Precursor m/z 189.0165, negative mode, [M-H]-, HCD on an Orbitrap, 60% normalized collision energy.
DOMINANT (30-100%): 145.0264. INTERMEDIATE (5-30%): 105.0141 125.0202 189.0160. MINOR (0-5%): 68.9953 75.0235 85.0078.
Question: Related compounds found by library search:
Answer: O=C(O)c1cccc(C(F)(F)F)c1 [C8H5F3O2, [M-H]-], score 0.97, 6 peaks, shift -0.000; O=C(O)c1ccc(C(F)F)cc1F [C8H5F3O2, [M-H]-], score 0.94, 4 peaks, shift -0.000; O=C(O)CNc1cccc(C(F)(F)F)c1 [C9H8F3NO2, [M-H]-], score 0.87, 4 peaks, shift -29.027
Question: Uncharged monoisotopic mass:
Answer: 190.0242
Question: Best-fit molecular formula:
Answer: C8H5F3O2
Question: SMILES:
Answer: O=C(O)c1ccc(C(F)(F)F)cc1
Question: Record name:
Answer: 4-(Trifluoromethyl)benzoic acid
